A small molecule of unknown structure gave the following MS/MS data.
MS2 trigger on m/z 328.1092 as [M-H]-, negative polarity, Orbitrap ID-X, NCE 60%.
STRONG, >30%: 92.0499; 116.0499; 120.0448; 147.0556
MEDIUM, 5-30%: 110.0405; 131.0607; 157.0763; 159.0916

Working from [M-H]-: M = 328.1092 + 1.0073 = 329.1165 Da.
Mass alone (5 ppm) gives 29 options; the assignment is C17H16FN3O3, error -3.3 ppm, RDBE 11.
Peak-by-peak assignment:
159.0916 C10H11N2-, loss of C7H4FNO3
157.0763 C10H9N2-, loss of C7H6FNO3
147.0556 C8H7N2O-, loss of C9H8FNO2
131.0607 C8H7N2-, loss of C9H8FNO3
116.0499 C8H6N-, loss of C9H9FN2O3
110.0405 C6H5FN-, loss of C11H10N2O3
92.0499 C6H6N-, loss of C11H9FN2O3
Give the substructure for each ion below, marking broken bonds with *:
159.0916 *c1ccccc1N1CCN(*)CC1
157.0763 *c1ccccc1N1CCN(*)CC1
110.0405 *N(*)c1ccccc1F
Solution: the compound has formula C17H16FN3O3 and SMILES O=C(O)c1ncccc1C(=O)N1CCN(c2ccccc2F)CC1.
